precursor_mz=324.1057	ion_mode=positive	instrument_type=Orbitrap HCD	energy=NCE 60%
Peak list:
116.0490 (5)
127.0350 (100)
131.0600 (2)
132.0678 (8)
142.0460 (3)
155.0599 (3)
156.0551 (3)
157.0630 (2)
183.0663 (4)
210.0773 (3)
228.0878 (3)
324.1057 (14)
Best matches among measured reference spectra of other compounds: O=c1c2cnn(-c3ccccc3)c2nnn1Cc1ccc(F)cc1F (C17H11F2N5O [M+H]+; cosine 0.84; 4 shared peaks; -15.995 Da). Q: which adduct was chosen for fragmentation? [M+H]+. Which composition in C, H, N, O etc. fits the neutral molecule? C17H11F2N5. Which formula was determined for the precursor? C17H12F2N5+. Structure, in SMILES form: c1ccnc(-c2ccnc3nc(Cc4cc(F)cc(F)c4)nn23)c1. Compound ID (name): 2-(3,5-difluorobenzyl)-7-(pyridin-2-yl)[1,2,4]triazolo[1,5-a]pyrimidine.
